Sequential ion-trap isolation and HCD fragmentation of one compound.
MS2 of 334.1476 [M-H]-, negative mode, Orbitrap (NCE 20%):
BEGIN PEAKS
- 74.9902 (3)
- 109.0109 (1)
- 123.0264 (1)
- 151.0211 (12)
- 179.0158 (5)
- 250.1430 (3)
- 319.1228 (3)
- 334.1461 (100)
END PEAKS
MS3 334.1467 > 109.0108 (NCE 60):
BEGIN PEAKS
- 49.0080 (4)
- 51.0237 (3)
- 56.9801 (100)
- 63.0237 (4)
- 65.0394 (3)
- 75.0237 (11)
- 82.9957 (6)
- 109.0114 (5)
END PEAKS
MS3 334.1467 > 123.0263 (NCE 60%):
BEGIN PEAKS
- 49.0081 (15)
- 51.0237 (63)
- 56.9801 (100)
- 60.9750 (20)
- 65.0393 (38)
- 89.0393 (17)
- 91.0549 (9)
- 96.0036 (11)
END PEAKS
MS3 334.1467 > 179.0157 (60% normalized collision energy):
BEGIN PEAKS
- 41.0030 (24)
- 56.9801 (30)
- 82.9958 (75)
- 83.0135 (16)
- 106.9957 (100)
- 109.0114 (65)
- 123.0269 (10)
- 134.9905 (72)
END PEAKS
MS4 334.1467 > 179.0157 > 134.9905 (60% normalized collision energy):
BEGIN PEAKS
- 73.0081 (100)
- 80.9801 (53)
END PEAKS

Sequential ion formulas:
C18H24NO3S- -(C12H19NO3)-> C6H5S-
Formula: C18H25NO3S
Smiles: CCCCC(CC)CN1C(=O)C(O)=C(C(C)=O)C1c1cccs1
Name: 4-acetyl-1-(2-ethylhexyl)-3-hydroxy-5-(2-thienyl)-1,5-dihydro-2H-pyrrol-2-one
